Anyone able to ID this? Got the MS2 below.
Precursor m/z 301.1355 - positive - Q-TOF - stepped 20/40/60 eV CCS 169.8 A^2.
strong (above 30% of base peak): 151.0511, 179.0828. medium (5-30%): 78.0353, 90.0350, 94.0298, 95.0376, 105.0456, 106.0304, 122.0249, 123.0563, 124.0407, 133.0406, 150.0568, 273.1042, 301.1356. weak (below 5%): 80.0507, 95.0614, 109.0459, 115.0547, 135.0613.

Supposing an [M+H]+ ion, M works out to 301.1355 - 1.0073 = 300.1282 Da.
34 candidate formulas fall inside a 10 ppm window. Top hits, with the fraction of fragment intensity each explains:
C14H18F2N2O3 -1.1 ppm, 100%
C17H17FN2O2 +2.7 ppm, 100%
C9H16N8O4 -4.1 ppm, 99%
C14H21FN2O2S -8.5 ppm, 97%
C12H20N4O3S +8.7 ppm, 99%
The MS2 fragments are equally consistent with C17H17FN2O2 and with C14H18F2N2O3; C17H17FN2O2 is the formula (+2.7 ppm, RDBE 10).
How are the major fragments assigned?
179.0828 C9H11N2O2+, loss of C8H7F
151.0511 C7H7N2O2+, loss of C10H11F
150.0568 C8H8NO2+, loss of C9H10FN
124.0407 C6H6NO2+, loss of C11H12FN
122.0249 C6H4NO2+, loss of C11H14FN
Give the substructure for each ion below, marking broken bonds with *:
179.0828 *CN(*)C(=O)c1ccc(OCC)nc1
150.0568 *C(=O)c1ccc(OCC)nc1
124.0407 *Oc1ccc(C(*)=O)cn1
122.0249 *Oc1ccc(C(*)=O)cn1
The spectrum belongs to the C17H17FN2O2 compound CCOc1ccc(C(=O)N2CCC2c2ccc(F)cc2)cn1.
